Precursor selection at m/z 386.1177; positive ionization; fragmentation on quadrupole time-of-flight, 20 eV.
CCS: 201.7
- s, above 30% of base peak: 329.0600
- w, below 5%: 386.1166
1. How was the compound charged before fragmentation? [M+H]+
2. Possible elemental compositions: C19H19N3O4S (+2.1 ppm), C15H19N3O9 (-4.4 ppm), C18H22F2NO2PS (+7.1 ppm), C9H20F5N7S2 (-9.7 ppm); 134 CHNOPSFCl formulas within 10 ppm
3. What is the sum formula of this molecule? C19H19N3O4S
4. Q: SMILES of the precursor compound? O=C1CCc2cc(S(=O)(=O)Nc3cccc(C(=O)NC4CC4)c3)ccc2N1
5. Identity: N-cyclopropyl-3-(2-oxo-1,2,3,4-tetrahydroquinoline-6-sulfonamido)benzamide
